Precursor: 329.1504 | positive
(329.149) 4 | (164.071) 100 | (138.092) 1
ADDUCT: [M+H]+
CANDIDATE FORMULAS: C15H27ClF2OS (-2.4 ppm), C18H20N2O4 (+2.5 ppm), C9H19F3N8S (+7.8 ppm), C17H23F2O2P (+8.4 ppm); 51 CHNOPSFCl formulas within 10 ppm
FORMULA: C18H20N2O4
SMILES: O=C(CNc1cccc2c1OCCO2)Nc1cc(C)ccc1OC
NAME: 2-[(2,3-dihydro-1,4-benzodioxin-5-yl)amino]-N-(2-methoxy-5-methylphenyl)acetamide
INSTRUMENT: Bruker timsTOF Pro 2
COLLISION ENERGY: 20 eV
CCS: 181.8
